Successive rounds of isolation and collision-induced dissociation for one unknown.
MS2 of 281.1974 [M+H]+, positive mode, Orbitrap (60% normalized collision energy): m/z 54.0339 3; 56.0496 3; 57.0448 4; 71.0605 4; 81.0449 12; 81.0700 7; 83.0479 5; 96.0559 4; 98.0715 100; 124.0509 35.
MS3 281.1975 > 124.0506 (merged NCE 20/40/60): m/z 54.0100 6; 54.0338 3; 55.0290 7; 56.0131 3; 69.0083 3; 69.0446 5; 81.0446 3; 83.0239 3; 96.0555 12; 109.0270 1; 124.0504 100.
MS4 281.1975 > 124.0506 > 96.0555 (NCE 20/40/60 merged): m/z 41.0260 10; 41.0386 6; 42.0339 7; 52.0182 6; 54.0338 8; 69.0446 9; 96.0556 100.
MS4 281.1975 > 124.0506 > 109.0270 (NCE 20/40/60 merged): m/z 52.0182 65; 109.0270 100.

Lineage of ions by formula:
C14H25N4O2+ -(C9H19NO)-> C5H6N3O+ -(CO)-> C4H6N3+
C14H25N4O2+ -(C9H19NO)-> C5H6N3O+ -(CH3)-> C4H3N3O+
Q: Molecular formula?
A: C14H24N4O2
Q: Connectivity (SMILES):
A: Cn1nccc1NC(=O)NC(C)(CO)C1CCCCC1
